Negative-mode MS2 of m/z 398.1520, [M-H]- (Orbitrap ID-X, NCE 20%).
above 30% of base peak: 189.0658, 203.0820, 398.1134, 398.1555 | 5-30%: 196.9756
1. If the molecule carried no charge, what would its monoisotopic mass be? 399.1594
2. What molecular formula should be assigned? C21H22FN3O4
3. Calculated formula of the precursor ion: C21H21FN3O4-
4. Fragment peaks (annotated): 203.0820 C11H11N2O2-
5. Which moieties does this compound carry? amide, methoxy, benzene ring, pyrimidine, aryl fluoride
6. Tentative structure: CCn1c(=O)c2ccccc2n(CC(=O)NC(C)c2cc(F)ccc2OC)c1=O
